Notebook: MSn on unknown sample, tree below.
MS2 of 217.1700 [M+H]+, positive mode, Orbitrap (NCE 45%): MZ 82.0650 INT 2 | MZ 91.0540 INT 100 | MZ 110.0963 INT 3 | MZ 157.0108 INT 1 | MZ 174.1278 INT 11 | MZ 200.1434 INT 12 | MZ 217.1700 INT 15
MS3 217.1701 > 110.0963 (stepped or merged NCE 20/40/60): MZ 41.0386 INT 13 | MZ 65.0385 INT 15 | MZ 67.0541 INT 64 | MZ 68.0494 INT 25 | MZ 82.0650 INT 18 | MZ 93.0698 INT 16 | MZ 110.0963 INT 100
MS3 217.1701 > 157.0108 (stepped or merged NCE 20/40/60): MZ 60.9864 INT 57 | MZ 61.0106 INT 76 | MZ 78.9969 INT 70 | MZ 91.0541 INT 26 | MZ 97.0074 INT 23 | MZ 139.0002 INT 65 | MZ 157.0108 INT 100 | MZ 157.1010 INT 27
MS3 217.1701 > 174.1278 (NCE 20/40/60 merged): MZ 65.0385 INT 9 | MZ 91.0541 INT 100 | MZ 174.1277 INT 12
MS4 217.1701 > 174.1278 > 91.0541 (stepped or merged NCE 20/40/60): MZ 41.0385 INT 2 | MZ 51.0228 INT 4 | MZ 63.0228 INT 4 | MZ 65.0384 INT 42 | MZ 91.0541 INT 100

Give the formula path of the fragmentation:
C14H21N2+ -(C7H9N)-> C7H12N+
C14H21N2+ -(C2H5N)-> C12H16N+ -(C5H9N)-> C7H7+
Formula: C14H20N2
Smiles: NC1CC2CCC(C1)N2Cc1ccccc1
